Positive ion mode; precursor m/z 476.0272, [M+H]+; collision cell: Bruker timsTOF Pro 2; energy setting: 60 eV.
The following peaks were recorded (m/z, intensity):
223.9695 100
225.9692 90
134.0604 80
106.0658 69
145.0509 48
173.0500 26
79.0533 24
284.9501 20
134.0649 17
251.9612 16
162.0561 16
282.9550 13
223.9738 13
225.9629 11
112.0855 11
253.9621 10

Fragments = 134.0604 C8H8NO+, 106.0658 C7H8N+, 79.0533 C6H7+
Formula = C20H18BrN3O4S
Name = N-(1,3-dioxaindan-5-yl)-2-[(6-bromo-3-ethyl-4-oxo-3,4-dihydroquinazolin-2-yl)sulfanyl]propanamide
Smiles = c1(Br)ccc2nc(SC(C)C(=O)Nc3ccc4c(c3)OCO4)n(CC)c(=O)c2c1
